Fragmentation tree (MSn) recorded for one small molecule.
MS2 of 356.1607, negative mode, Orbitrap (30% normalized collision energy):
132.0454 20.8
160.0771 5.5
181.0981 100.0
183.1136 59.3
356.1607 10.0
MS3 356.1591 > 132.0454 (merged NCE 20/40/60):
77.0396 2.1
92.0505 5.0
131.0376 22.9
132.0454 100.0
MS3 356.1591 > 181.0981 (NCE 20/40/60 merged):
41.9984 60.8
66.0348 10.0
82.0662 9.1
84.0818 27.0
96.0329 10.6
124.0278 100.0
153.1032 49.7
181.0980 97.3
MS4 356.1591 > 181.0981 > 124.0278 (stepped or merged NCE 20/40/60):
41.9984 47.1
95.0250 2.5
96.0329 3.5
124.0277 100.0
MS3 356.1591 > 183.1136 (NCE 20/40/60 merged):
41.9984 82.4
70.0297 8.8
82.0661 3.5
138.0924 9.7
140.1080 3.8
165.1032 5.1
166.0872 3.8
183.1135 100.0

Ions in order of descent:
C19H22N3O4- -(C11H16N2O3)-> C8H6NO-
C19H22N3O4- -(C10H9NO2)-> C9H13N2O2- -(C4H9)-> C5H4N2O2-
C19H22N3O4- -(C10H7NO2)-> C9H15N2O2-
Question: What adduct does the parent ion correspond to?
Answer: [M-H]-
Question: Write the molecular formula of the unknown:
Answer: C19H23N3O4
Question: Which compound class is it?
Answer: Pyrroloindoles
Question: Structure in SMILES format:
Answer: CC(=O)N1c2ccccc2C2(O)CC3C(=O)NC(CC(C)C)C(=O)N3C12
Question: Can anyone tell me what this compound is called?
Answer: Protubonine A
